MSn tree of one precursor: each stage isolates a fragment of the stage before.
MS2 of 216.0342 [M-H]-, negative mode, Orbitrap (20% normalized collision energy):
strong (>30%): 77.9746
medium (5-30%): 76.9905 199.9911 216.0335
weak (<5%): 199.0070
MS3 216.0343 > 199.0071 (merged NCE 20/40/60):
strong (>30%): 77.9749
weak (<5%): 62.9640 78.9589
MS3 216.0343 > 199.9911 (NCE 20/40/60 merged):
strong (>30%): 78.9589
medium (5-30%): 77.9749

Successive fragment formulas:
C7H8FN3O2P- -(H3N)-> C7H5FN2O2P-
Anyone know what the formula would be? C7H9FN3O2P. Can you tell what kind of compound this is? Benzene and substituted derivatives / Benzoic acids and derivatives. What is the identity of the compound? Flurofamide. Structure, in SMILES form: NP(N)(=O)NC(=O)c1ccc(F)cc1.
